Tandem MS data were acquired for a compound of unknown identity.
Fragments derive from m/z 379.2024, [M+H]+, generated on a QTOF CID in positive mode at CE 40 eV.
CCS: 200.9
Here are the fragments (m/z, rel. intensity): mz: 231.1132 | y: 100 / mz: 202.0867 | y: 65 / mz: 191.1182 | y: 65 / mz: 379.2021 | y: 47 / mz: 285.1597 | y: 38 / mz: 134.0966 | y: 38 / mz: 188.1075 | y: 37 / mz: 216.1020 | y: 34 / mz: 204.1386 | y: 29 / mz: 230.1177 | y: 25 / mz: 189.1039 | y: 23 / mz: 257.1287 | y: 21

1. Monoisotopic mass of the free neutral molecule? 378.1943
2. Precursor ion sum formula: C23H27N2O3+
3. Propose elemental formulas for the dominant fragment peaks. 285.1597 C17H21N2O2+; 231.1132 C13H15N2O2+; 202.0867 C12H12NO2+; 191.1182 C11H15N2O+; 134.0966 C9H12N+
4. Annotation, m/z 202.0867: C12H12NO2+
5. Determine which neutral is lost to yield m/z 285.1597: C6H6O
6. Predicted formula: C23H26N2O3
7. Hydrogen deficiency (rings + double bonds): 12
8. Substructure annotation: imide; phenol; tertiary amine; benzene ring; piperidine
9. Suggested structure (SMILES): C1C(=O)N(c2c(C)cccc2C)C(=O)C1N1CCC(c2ccc(O)cc2)CC1
